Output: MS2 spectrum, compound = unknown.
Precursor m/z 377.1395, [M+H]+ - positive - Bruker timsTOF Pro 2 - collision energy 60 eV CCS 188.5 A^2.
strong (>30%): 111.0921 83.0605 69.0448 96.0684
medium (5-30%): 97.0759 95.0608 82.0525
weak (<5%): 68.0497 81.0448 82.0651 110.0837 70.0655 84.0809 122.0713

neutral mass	376.1318
precursor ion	C16H21N6O3S+
formula	C16H20N6O3S
rdbe	10
smiles	CCN1CCN(S(=O)(=O)c2cnc3onc(C)c3c2)CC1c1ncc[nH]1
